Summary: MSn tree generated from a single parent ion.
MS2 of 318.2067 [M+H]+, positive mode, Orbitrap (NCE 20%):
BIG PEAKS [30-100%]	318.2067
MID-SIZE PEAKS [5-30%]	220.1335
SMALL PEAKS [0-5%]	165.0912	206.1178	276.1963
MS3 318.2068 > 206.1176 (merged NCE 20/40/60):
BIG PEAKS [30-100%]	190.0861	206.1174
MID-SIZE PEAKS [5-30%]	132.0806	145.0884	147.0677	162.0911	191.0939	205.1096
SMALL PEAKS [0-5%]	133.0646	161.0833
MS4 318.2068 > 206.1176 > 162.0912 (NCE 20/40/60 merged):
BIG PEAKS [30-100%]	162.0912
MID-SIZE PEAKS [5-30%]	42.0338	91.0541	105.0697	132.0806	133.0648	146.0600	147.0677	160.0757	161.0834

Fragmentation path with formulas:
C19H28NO3+ -(C7H12O)-> C12H16NO2+ -(C2H4O)-> C10H12NO+
Formula: C19H27NO3
Class: Organoheterocyclic compounds > Tetrahydroisoquinolines
Smiles: COc1cc2c(cc1OC)C1CC(=O)C(CC(C)C)CN1CC2
